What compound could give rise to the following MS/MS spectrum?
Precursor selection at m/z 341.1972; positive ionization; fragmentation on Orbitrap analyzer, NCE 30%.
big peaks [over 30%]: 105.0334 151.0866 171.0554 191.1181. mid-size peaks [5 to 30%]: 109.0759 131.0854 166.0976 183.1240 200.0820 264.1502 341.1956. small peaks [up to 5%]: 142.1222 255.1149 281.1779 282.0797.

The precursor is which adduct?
[M+H]+
Molecular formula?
C19H24N4O2
Structure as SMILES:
Cc1c(CCC(=O)N2CCN(C(=O)c3ccccc3)CC2)cnn1C
Compound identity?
1-(4-benzoylpiperazin-1-yl)-3-(1,5-dimethyl-1H-pyrazol-4-yl)propan-1-one
